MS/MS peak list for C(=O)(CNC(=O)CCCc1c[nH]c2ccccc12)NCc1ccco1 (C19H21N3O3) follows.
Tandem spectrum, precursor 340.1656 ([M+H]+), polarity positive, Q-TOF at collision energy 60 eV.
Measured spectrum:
77.039 [2%] 81.034 [26%] 103.056 [3%] 115.055 [4%] 117.058 [15%] 117.070 [5%]
128.049 [2%] 130.066 [100%] 143.073 [17%] 144.081 [37%] 156.081 [3%] 158.097 [10%]
167.073 [13%] 168.081 [18%] 186.092 [11%]
